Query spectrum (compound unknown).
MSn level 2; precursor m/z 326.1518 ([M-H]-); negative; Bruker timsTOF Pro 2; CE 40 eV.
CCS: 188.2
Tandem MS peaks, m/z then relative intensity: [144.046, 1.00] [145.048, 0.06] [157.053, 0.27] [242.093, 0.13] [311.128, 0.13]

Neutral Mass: 327.1583
Precursor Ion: C18H20N3O3-
Fragments: 311.128 C17H17N3O3-, 242.093 C13H12N3O2-, 157.053 C10H7NO-, 144.046 C9H6NO-
Neutral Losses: CH3 (a methyl radical) to 311.128
Formula: C18H21N3O3
Rdbe: 10
Groups: amide; methoxy; benzene ring; indole
Smiles: C1N(C(=O)Cc2c[nH]c3ccc(OC)cc23)CCN1C(=O)C1CC1
